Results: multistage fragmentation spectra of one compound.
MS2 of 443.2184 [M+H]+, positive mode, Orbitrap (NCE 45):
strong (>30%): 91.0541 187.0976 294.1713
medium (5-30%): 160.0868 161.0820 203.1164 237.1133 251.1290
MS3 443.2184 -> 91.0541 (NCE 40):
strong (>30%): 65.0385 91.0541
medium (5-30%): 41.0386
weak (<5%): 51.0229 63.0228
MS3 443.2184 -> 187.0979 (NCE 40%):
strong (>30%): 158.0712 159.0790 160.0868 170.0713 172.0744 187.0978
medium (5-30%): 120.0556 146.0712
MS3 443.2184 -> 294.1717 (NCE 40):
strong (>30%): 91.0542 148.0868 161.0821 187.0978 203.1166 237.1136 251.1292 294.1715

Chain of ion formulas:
C25H27N6O2+ -(C18H20N6O2)-> C7H7+
C25H27N6O2+ -(C15H16N2O2)-> C10H11N4+
C25H27N6O2+ -(C8H7NO2)-> C17H20N5+
Deduce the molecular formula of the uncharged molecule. C25H26N6O2. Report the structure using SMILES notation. COc1ccc(NC(=O)N2CCC3(C2)Nc2cccnc2N=C3NCc2ccccc2)cc1.
